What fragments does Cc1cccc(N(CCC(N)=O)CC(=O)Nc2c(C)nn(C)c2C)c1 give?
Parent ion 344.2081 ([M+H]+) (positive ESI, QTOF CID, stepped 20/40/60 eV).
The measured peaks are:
**mid, 5–30 %** 344.2084 [C18H26N5O2+] 123.0920 124.0882 [C6H10N3+] 162.0918 [C10H12NO+] 273.1715 [C15H21N4O+] 166.0981 [C8H12N3O+] 174.0923 [C11H12NO+] 327.1815 [C18H23N4O2+]
**high, > 30 %** 138.1031 [C7H12N3+] 285.1715 [C16H21N4O+] 191.1186 [C11H15N2O+] 120.0811 [C8H10N+]
CCS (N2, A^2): 186.5
